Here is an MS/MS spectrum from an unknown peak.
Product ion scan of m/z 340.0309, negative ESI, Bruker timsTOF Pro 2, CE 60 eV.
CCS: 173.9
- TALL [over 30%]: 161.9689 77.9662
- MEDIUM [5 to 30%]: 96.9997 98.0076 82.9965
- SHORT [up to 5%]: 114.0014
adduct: [M-H]-
formula: C14H15NO5S2
smiles: COc1ccc(C(CC(=O)O)NS(=O)(=O)c2ccsc2)cc1
name: 3-(4-methoxyphenyl)-3-(thiophene-3-sulfonamido)propanoic acid
